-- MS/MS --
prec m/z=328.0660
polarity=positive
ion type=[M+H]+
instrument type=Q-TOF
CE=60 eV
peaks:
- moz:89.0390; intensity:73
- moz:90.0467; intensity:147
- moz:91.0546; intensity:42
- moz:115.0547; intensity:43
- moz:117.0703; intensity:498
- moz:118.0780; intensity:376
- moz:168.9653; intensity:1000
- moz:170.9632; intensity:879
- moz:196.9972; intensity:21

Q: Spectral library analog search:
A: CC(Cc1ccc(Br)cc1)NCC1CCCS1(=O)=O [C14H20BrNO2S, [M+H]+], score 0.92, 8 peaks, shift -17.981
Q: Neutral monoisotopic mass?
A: 327.0582
Q: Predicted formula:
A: C13H18BrN3O2
Q: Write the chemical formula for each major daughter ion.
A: 168.9653 C7H6Br+, 118.0780 C9H10+, 117.0703 C9H9+, 90.0467 C7H6+, 89.0390 C7H5+
Q: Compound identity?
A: 2-amino-N-({[1-(4-bromophenyl)propan-2-yl]carbamoyl}methyl)acetamide
Q: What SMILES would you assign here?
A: CC(Cc1ccc(Br)cc1)NC(=O)CNC(=O)CN
